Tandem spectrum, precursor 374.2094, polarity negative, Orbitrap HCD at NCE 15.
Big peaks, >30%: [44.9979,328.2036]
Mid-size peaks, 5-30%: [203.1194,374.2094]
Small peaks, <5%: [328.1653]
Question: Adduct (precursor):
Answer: [M+HCOO]-
Question: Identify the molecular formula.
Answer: C19H27N3O2
Question: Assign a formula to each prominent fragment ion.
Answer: 328.2036 C19H26N3O2-, 203.1194 C12H15N2O-
Question: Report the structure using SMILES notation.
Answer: O=C(Nc1cccc(C(=O)N2CCCCC2)c1)NC1CCCCC1
Question: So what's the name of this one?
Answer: N-cyclohexyl-N'-[3-(1-piperidinylcarbonyl)phenyl]urea
